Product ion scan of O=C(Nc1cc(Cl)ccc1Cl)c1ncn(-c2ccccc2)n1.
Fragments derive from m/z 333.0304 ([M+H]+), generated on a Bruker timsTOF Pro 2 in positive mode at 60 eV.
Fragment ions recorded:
+++ (30-100%): m/z 172.0514 [C9H6N3O+]	117.0457	77.0394 [C6H5+]
++ (5-30%): m/z 190.0625	145.0406	144.0566	92.0502 [C6H6N+]	90.0344 [C6H4N+]	89.0391
+ (0-5%): m/z 144.9609 [C6H3Cl2+]	108.9846 [C6H2Cl+]	104.0504
